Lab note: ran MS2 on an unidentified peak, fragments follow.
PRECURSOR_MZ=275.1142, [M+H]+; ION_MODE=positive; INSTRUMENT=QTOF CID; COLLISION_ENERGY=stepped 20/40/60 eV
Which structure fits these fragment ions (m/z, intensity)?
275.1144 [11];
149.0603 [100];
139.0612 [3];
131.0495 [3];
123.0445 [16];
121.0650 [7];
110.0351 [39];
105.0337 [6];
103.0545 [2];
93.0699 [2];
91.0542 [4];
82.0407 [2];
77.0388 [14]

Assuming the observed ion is [M+H]+, M is 275.1142 - 1.0073 = 274.1069 Da.
Only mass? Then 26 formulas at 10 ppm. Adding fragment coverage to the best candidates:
C13H14N4O3 +1.2 ppm, 100%
C10H15FN4O4 -3.0 ppm, 98%
C8H15ClN8O +4.3 ppm, 100%
C11H19N2O4P -4.8 ppm, 98%
Candidate C13H14N4O3 preferred (+1.2 ppm, RDBE 9); candidates such as C8H15ClN8O achieve the same coverage only with more heteroatom kinds.
Reading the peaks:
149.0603 C9H9O2+, loss of C4H6N4O
123.0445 C7H7O2+, loss of C6H8N4O
121.0650 C8H9O+, loss of C5H6N4O2
110.0351 C4H4N3O+, loss of C9H11NO2
77.0388 C6H5+, loss of C7H10N4O3; phenyl
Observed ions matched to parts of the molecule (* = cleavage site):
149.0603 *Cc1ccc2c(c1)OCCO2
110.0351 *C(=O)Nc1cn[nH]c1
Name: 1-[(2,3-dihydro-1,4-benzodioxin-6-yl)methyl]-3-(1H-pyrazol-4-yl)urea; Formula: C13H14N4O3; SMILES: O=C(NCc1ccc2c(c1)OCCO2)Nc1cn[nH]c1
